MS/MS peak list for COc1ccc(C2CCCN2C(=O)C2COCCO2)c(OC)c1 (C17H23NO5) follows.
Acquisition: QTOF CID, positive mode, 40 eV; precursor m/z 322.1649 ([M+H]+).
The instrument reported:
70.0656 / 24 (C4H8N+); 87.0444 / 20 (C4H7O2+); 91.0549 / 7 (C7H7+); 121.0657 / 31 (C8H9O+); 129.0704 / 6 (C10H9+); 131.0863 / 5 (C10H11+); 135.0808 / 6 (C9H11O+); 137.0605 / 21 (C8H9O2+); 144.0578 / 5 (C10H8O+); 145.0646 / 7 (C10H9O+); 149.0603 / 9 (C9H9O2+); 151.0761 / 17 (C9H11O2+); 159.0809 / 13 (C11H11O+); 160.0889 / 35 (C11H12O+); 161.0606 / 15 (C10H9O2+); 163.0753 / 5 (C10H11O2+); 165.0914 / 10 (C10H13O2+); 175.0762 / 5 (C11H11O2+); 176.0839 / 38 (C11H12O2+); 191.1072 / 100 (C12H15O2+)
